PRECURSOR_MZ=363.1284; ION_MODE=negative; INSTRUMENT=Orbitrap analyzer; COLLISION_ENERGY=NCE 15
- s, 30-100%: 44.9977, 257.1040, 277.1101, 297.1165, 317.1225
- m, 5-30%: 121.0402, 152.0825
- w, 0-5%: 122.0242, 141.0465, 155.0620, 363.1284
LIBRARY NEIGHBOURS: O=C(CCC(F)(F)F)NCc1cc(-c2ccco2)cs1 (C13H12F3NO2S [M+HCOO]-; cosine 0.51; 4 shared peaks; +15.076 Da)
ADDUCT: [M+HCOO]-
NEUTRAL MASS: 318.1304
CANDIDATE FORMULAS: C13H17F3N4O2 (-0.5 ppm), C12H24F2O5S (-3.3 ppm), C18H22O3S (+3.9 ppm), C16H24F2S2 (+4.6 ppm); 24 CHNOPSFCl formulas within 5 ppm
FORMULA: C13H17F3N4O2
SMILES: CC(C(=O)N1CC(C(N)=O)C(C(F)(F)F)C1)c1cnn(C)c1
